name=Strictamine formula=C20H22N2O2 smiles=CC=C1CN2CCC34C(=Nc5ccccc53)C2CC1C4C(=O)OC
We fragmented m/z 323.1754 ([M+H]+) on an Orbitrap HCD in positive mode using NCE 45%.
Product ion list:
mz_array = [323.1758, 220.1121, 234.1278, 263.1541, 156.0803, 194.0601, 291.1495, 294.1494, 246.1279, 183.0916, 181.0885, 169.0756, 122.0961, 167.0725, 182.0970, 180.0802, 248.1055, 182.0831, 202.0869, 168.0812]
intensity_array = [100, 46, 37, 32, 30, 29, 29, 23, 17, 17, 16, 16, 15, 14, 14, 13, 12, 12, 11, 10]
ion = ["C20H23N2O2+", "C16H14N+", "C17H16N+", "C18H19N2+", "C11H10N+", "", "C19H19N2O+", "C19H20NO2+", "C18H16N+", "C12H11N2+", "C13H11N+", "C11H9N2+", "C8H12N+", "C12H9N+", "C13H12N+", "C13H10N+", "", "C12H10N2+", "C12H12NO2+", "C12H10N+"]
